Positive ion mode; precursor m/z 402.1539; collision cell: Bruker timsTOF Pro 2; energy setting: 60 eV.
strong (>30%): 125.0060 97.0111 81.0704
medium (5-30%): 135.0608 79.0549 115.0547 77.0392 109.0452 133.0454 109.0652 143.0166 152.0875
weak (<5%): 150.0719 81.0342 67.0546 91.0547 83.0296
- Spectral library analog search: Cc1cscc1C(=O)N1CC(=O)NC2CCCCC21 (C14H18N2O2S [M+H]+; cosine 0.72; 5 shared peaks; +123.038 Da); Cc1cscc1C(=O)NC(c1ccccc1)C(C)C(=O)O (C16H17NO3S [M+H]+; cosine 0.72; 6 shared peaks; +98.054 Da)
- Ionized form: [M+H]+
- Which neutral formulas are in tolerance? C22H24FNO3S (+1.3 ppm), C11H28N7O3PS2 (+8.4 ppm), C16H22F2N5O3P (+9.5 ppm); 121 CHNOPSFCl formulas within 10 ppm
- Give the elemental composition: C22H24FNO3S
- What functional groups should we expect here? amide; sulfone; benzene ring; aryl fluoride
- Any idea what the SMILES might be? O=C(NC1CC1c1cccc(F)c1)C1(S(=O)(=O)c2ccccc2)CCCCC1
